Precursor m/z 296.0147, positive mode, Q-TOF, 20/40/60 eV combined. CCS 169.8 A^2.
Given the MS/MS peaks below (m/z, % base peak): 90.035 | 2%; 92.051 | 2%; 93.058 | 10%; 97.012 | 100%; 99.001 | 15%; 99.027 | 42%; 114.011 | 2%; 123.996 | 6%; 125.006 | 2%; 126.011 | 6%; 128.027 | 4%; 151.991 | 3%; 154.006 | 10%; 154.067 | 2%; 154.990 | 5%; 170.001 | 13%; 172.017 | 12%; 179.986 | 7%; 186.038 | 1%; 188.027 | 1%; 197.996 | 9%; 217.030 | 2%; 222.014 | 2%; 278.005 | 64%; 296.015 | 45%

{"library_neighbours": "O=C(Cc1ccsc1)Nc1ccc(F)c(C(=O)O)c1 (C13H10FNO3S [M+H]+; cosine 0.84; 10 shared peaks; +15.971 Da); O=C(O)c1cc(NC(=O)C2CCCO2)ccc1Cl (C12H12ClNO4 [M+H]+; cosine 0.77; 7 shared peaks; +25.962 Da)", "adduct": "[M+H]+", "neutral_mass": "295.0070", "formula": "C13H10ClNO3S", "fragments": "278.005 C13H9ClNO2S+, 99.027 C5H7S+, 97.012 C5H5S+", "neutral_losses": "H2O (water) to 278.005", "smiles": "O=C(Cc1cccs1)Nc1cc(Cl)cc(C(=O)O)c1"}
